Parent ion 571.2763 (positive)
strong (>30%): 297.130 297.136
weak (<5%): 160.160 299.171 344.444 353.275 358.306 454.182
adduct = [2M+Na]+
neutral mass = 274.1430
formula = C14H18N4O2
instrument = Bruker timsTOF Pro 2
collision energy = 20/40/60 eV combined
ccs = 225.3
